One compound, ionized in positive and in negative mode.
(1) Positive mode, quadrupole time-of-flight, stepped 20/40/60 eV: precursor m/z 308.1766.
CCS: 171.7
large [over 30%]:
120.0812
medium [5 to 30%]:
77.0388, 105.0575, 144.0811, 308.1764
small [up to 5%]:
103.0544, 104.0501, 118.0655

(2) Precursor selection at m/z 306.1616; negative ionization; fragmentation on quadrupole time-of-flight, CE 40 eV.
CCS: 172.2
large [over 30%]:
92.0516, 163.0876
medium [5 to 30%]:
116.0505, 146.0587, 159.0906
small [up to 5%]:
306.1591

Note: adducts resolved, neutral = 307.1693 from 308.1766 as [M+H]+; 307.1689 from 306.1616 as [M-H]-.
1. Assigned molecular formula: C19H21N3O
2. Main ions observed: from the [M+H]+ precursor, 144.0811 C10H10N+, 120.0812 C8H10N+, 105.0575 C7H7N+, 104.0501 C7H6N+, 77.0388 C6H5+
3. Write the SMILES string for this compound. CN(CC(=O)NCCc1c[nH]c2ccccc12)c1ccccc1
